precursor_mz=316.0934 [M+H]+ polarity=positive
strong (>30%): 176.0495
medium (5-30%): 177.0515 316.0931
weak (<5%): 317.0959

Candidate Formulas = C15H19ClFNOS (+0.4 ppm), C13H15F2N3O2S (+2.6 ppm), C10H14ClN7O3 (+4.6 ppm), C16H14FN3OS (+6.2 ppm), C14H14N5O2P (-7.6 ppm); 51 CHNOPSFCl formulas within 10 ppm
Formula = C13H15F2N3O2S
Smiles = CC(c1ccc(F)c(F)c1)N(C)S(=O)(=O)c1cn(C)cn1
Instrument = Bruker timsTOF Pro 2
Collision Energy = 20 eV
Ccs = 166.1
